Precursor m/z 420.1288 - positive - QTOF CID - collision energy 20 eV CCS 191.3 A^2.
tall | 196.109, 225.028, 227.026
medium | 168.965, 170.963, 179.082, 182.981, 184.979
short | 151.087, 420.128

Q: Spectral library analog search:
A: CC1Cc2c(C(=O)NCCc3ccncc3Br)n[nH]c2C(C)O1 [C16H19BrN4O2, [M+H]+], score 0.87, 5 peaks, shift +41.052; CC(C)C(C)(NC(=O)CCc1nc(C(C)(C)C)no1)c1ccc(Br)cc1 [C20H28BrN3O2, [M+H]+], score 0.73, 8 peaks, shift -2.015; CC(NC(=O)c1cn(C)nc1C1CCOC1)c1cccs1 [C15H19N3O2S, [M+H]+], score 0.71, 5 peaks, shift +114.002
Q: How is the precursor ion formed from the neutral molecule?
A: [M+H]+
Q: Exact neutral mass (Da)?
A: 419.1208
Q: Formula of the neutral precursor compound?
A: C20H26BrN3O2
Q: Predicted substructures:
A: amide; benzene ring; aryl bromide
Q: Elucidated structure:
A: CC(C)C(C)(NC(=O)CCCc1nc(C2CC2)no1)c1ccc(Br)cc1
